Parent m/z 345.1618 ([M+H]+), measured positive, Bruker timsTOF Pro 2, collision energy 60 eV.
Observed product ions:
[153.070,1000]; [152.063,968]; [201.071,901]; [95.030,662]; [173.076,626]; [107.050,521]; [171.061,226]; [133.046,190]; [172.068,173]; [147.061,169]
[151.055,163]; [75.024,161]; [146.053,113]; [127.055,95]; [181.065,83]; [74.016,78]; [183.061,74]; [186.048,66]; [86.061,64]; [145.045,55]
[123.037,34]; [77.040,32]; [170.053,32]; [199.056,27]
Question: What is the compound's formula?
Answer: C19H21FN2O3
Question: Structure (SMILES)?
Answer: O=C(CC1CNCCO1)NCc1ccc(Oc2ccc(F)cc2)cc1
Question: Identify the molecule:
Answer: N-{[4-(4-fluorophenoxy)phenyl]methyl}-2-(morpholin-2-yl)acetamide
